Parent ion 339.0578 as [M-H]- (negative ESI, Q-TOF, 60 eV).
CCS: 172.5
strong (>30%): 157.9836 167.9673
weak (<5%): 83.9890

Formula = C15H17ClN2O3S
Smiles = CC1COCCN1C(=O)CC1Sc2ccc(Cl)cc2NC1=O
Name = 6-chloro-2-[2-(3-methylmorpholin-4-yl)-2-oxoethyl]-3,4-dihydro-2H-1,4-benzothiazin-3-one
